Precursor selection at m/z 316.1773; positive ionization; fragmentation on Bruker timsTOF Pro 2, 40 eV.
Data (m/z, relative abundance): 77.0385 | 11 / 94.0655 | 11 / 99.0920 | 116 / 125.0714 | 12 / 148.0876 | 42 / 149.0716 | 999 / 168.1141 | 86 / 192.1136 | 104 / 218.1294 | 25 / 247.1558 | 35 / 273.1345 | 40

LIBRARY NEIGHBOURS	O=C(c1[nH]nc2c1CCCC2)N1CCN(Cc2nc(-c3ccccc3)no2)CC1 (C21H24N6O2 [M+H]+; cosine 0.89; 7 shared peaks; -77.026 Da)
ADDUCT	[M+H]+
CANDIDATE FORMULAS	C16H21N5O2 (+1.6 ppm), C12H26FNO7 (+2.2 ppm), C16H29NOS2 (+3.1 ppm), C14H26N3O3P (-3.7 ppm); 24 CHNOPSFCl formulas within 10 ppm
FORMULA	C16H21N5O2
FRAGMENTS	273.1345 C14H17N4O2+; 247.1558 C13H19N4O+; 192.1136 C10H14N3O+; 168.1141 C8H14N3O+; 149.0716 C8H9N2O+; 148.0876 C8H10N3+; 99.0920 C5H11N2+
SMILES	C1CN(C(=O)c2[nH]nc3c2CCCC3)CCN1Cc1ccon1
